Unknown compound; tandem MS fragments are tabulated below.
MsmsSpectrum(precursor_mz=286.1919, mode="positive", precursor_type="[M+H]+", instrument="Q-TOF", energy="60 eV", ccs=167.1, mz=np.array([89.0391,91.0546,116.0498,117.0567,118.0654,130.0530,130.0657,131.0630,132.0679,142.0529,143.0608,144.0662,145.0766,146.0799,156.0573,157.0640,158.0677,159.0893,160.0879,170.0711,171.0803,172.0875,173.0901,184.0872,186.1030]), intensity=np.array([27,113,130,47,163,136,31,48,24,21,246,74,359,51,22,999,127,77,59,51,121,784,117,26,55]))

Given [M+H]+, one obtains M = 286.1919 - 1.0073 = 285.1846 Da.
My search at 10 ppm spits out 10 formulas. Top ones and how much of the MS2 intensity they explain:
C17H23N3O +1.8 ppm, 81%
C7H21F2N9O +3.2 ppm, 31%
C10H20FN9 +7.2 ppm, 41%
Scoring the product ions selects C17H23N3O (mass error +1.8 ppm, RDBE 8).
MS2 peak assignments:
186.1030 C11H12N3+, loss of C6H12O
172.0875 C10H10N3+, loss of C7H14O
160.0879 C9H10N3+, loss of C8H14O
145.0766 C9H9N2+, loss of C8H15NO
143.0608 C9H7N2+, loss of C8H17NO
130.0530 C8H6N2+, loss of C9H18NO
91.0546 C7H7+, loss of C10H17N3O
Q: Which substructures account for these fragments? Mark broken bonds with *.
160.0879 *N(*)c1ncnc2c(C)cccc12
145.0766 *c1ncnc2c(C)cccc12
143.0608 *c1ncnc2c(C)cccc12
130.0530 *c1ncnc2c(*)cccc12
With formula C17H23N3O, the structure that explains the spectrum is COC1CCN(c2ncnc3c(C)cccc23)CC1(C)C.
Stereochemistry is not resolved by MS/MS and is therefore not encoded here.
